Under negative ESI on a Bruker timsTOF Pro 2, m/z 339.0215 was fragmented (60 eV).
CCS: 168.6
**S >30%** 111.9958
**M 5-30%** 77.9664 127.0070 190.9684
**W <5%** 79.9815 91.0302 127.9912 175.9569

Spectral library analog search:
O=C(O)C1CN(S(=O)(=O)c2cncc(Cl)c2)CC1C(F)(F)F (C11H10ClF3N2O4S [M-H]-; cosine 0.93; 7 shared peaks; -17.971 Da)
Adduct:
[M-H]-
Formulas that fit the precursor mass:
C7H12F4N4O3S2 (+0.2 ppm), C14H13ClN2O4S (+0.9 ppm), C10H14FN2O6PS (-1.9 ppm), C17H6F2N2O4 (-2.3 ppm), C10H9ClN8O2S (+8.8 ppm); 131 CHNOPSFCl formulas within 10 ppm
Formula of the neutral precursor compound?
C14H13ClN2O4S
Major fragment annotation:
190.9684 C5H4ClN2O2S-, 175.9569 C5H3ClNO2S-, 111.9958 C5H3ClN-, 77.9664 NO2S-
Elucidated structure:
O=C(O)C(Cc1ccccc1)NS(=O)(=O)c1cncc(Cl)c1
